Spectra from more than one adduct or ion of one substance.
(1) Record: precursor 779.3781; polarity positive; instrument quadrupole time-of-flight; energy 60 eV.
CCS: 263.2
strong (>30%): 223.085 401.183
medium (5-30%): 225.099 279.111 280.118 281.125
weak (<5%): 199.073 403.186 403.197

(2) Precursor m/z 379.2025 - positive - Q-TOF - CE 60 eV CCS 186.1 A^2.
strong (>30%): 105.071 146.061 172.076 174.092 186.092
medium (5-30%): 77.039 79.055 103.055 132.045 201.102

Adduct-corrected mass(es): 378.1944 from 779.3781 as [2M+Na]+; 378.1952 from 379.2025 as [M+H]+.
Formula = C23H26N2O3
Fragments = from the [M+H]+ precursor, 186.092 C12H12NO+; 174.092 C11H12NO+; 172.076 C11H10NO+; 146.061 C9H8NO+; 105.071 C8H9+
Smiles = Cc1cccc(OC(C)C(=O)N2CCCC(c3nc4ccccc4o3)C2)c1C
